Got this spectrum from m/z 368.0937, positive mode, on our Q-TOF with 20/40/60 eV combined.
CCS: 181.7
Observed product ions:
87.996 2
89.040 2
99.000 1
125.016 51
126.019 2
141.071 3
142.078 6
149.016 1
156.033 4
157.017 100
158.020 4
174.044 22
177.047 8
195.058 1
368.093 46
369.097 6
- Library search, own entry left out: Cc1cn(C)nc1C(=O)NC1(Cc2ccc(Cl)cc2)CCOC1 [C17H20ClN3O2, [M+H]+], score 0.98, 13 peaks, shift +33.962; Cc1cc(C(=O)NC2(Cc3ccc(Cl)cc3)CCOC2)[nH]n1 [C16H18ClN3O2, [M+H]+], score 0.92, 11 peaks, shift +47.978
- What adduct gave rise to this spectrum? [M+H]+
- Elemental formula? C17H19Cl2N3O2
- MS2 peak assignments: 177.047 C11H10Cl+, 174.044 C6H9ClN3O+, 157.017 C6H6ClN2O+, 156.033 C6H7ClN3+, 142.078 C11H10+, 141.071 C11H9+, 125.016 C7H6Cl+
- The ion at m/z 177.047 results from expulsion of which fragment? C6H10ClN3O2
- Substructure-indicative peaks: 125.016 = chlorobenzyl
- Annotated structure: Cc1c(Cl)c(C(=O)NC2(Cc3ccc(Cl)cc3)CCOC2)nn1C
